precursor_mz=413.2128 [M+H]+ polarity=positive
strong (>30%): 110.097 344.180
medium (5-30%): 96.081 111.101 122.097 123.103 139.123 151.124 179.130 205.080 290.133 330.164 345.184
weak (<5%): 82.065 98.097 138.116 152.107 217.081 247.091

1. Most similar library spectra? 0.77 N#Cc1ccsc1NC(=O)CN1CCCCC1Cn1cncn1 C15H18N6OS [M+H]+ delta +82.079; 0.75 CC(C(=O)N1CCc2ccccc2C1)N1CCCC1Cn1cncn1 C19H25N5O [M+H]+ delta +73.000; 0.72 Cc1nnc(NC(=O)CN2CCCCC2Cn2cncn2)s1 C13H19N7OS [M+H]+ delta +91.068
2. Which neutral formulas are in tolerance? C20H33ClN4OS (-2.0 ppm), C21H28N6OS (+2.4 ppm), C16H33ClN4O6 (-8.1 ppm), C16H37N4O2PS2 (-9.8 ppm); 99 CHNOPSFCl formulas within 10 ppm
3. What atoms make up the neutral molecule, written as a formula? C21H28N6OS
4. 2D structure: N#Cc1c(NC(=O)CCN2CCCCC2Cn2ccnn2)sc2c1CCCCC2
5. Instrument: Bruker timsTOF Pro 2
6. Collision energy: 40 eV
7. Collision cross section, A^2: 196.1
